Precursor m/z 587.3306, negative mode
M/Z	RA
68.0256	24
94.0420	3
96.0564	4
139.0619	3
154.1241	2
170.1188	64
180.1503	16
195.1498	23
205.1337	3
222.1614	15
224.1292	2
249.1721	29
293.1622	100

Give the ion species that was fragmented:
[2M-H]-
Top-ranked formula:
C14H22N4O3
Q: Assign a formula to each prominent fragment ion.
293.1622 C14H21N4O3-, 249.1721 C13H21N4O-, 170.1188 C9H16NO2-, 96.0564 C4H6N3-, 68.0256 C2H2N3-
Connectivity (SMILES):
CC(C(=O)NC(CC1CCCCC1)C(=O)O)n1cncn1
MS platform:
Bruker timsTOF Pro 2
Collision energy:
60 eV
CCS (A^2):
244.9
